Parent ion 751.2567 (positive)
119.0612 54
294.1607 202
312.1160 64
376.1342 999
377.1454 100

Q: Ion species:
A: [2M+H]+
Q: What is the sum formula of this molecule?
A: C18H21N3O4S
Q: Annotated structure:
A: Cn1cc(NS(=O)(=O)c2cc(C(=O)O)cc3c2CCCC3)c(C2CC2)n1
Q: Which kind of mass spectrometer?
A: Bruker timsTOF Pro 2
Q: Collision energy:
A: 60 eV
Q: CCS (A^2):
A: 262.4
